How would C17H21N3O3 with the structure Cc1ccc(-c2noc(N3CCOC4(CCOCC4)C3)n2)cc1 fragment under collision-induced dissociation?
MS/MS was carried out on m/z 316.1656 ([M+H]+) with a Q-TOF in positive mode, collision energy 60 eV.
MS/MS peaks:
strong (>30%): 118.066 91.054 [C7H7+] 70.029 [C3H4NO+]
medium (5-30%): 100.039 79.054 [C6H7+] 77.039 [C6H5+] 72.045 [C3H6NO+]
weak (<5%): 131.061 [C8H7N2+] 116.050 112.076 [C6H10NO+] 102.054 97.065 [C6H9O+] 88.040 87.044 [C4H7O2+] 85.064 [C5H9O+] 82.065 [C5H8N+] 69.033 [C4H5O+] 67.054 [C5H7+] 65.039 [C5H5+]
CCS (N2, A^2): 178.4
